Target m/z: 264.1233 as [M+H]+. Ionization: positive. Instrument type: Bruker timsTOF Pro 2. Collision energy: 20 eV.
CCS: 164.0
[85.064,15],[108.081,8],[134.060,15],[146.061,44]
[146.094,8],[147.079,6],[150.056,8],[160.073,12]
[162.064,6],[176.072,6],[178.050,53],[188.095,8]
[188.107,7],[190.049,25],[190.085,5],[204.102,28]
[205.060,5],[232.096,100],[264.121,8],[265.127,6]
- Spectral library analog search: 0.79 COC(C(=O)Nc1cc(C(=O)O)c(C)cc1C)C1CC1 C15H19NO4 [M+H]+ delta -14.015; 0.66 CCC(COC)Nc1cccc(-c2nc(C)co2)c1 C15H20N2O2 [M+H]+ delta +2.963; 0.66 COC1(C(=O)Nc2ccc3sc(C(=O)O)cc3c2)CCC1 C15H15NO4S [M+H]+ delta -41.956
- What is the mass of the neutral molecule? 263.1158
- Possible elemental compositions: C14H17NO4 (+1.0 ppm), C7H17N7O2S (-1.6 ppm), C15H13N5 (-4.1 ppm), C9H18ClN5O2 (+4.3 ppm), C15H18FNS (+6.2 ppm); 14 CHNOPSFCl formulas within 10 ppm
- Which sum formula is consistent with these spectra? C14H17NO4
- Major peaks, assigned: 232.096 C13H14NO3+, 204.102 C12H14NO2+, 190.049 C10H8NO3+, 178.050 C9H8NO3+, 146.061 C9H8NO+
- Mass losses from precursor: CH4O (methanol) to 232.096
- Any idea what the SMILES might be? COC(C(=O)Nc1ccc(C(=O)O)c(C)c1)C1CC1
